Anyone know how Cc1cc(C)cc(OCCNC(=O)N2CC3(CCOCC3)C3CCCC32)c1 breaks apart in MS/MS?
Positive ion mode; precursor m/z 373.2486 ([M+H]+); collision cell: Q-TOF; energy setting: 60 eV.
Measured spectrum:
mass=67.054;height=19 = C5H7+
mass=77.039;height=32 = C6H5+
mass=79.054;height=71 = C6H7+
mass=81.070;height=26 = C6H9+
mass=83.049;height=28 = C5H7O+
mass=87.055;height=46 = C3H7N2O+
mass=91.055;height=65 = C7H7+
mass=93.070;height=89 = C7H9+
mass=95.086;height=23 = C7H11+
mass=97.065;height=11 = C6H9O+
mass=99.056;height=100 = C4H7N2O+
mass=105.070;height=45 = C8H9+
mass=107.086;height=32 = C8H11+
mass=119.086;height=26 = C9H11+
mass=121.101;height=59 = C9H13+
mass=133.102;height=15 = C10H13+
mass=134.099;height=9 = C9H12N+
mass=136.113;height=14 = C9H14N+
mass=151.112;height=21 = C10H15O+
mass=251.176;height=55 = C14H23N2O2+
CCS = 200.5
